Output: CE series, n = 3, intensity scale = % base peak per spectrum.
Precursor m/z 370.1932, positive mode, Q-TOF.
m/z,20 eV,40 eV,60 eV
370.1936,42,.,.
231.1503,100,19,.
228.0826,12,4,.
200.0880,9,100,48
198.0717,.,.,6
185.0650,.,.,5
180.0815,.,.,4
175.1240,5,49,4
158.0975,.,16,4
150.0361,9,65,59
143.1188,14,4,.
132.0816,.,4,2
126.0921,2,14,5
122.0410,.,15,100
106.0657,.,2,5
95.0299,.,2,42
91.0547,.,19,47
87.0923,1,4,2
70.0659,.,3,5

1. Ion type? [M+H]+
2. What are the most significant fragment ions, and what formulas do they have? 228.0826 C14H11FNO+; 200.0880 C13H11FN+; 150.0361 C8H5FNO+; 143.1188 C7H15N2O+; 126.0921 C7H12NO+; 122.0410 C7H5FN+; 95.0299 C6H4F+; 91.0547 C7H7+
3. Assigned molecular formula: C21H24FN3O2
4. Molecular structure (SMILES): CCC(=O)N1CCC(NC(C(=O)Nc2ccc(F)cc2)c2ccccc2)C1
